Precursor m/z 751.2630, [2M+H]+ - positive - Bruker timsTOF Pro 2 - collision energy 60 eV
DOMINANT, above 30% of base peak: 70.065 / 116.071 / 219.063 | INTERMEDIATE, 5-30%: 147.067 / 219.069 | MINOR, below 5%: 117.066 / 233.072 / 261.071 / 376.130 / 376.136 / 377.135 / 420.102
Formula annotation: C17H20F3NO5
What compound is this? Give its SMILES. COc1cc(CCC(=O)N2CCCC2C(=O)O)ccc1OCC(F)(F)F
